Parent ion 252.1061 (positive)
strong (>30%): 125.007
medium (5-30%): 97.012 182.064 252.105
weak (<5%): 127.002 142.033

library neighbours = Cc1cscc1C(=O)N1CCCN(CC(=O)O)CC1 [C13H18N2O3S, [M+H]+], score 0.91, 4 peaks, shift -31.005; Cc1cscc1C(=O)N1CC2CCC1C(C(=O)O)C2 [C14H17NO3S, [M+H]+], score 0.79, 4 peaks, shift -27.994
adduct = [M+H-H2O]+
formula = C13H19NO3S
fragments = 182.064 C9H12NOS+, 125.007 C6H5OS+, 97.012 C5H5S+
rdbe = 5
smiles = Cc1ccsc1C(=O)NC(C)(C)C(C)(C)C(=O)O
name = 2,2,3-trimethyl-3-[(3-methylthiophen-2-yl)formamido]butanoic acid
instrument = Bruker timsTOF Pro 2
collision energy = 20/40/60 eV combined
ccs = 153.4
